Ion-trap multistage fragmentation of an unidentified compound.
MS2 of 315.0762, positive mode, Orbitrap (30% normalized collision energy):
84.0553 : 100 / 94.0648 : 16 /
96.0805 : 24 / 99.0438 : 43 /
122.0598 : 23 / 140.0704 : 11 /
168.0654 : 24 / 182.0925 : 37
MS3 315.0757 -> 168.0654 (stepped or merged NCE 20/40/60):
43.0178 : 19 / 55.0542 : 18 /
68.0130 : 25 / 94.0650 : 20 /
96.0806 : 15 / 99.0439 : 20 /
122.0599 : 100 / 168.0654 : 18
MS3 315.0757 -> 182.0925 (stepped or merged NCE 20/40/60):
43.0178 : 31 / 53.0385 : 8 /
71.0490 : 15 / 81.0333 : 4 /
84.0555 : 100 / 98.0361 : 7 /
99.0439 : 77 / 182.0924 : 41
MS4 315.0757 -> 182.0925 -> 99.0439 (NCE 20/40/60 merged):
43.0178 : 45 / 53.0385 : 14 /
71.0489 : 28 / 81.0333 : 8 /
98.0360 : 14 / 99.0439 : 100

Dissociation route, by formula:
C11H15N4O5S+ -(C3H5N3O2S)-> C8H10NO3+
C11H15N4O5S+ -(C3H3NO3S)-> C8H12N3O2+ -(C3H5N3)-> C5H7O2+
In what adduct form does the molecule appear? [M]+
From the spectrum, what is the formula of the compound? C11H15N4O5S+
What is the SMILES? C[n+]1ccn(CC2(C)C(C(=O)O)N3C(=O)CC3S2(=O)=O)n1
